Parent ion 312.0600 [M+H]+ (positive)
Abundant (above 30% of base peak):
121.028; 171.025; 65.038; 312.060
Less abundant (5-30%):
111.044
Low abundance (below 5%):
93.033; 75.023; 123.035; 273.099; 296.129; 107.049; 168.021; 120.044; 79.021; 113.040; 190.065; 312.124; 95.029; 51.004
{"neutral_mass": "311.0525", "formula": "C15H12ClF2NO2", "precursor_ion": "C15H13ClF2NO2+", "name": "N-(5-chloro-2-methylphenyl)-4-(difluoromethoxy)benzamide", "smiles": "c1cc(C)c(NC(=O)c2ccc(OC(F)F)cc2)cc1Cl", "instrument": "Orbitrap ID-X, MSn scans merged into one pseudo-MS2", "collision_energy": "merged NCE 20/30/40/60"}
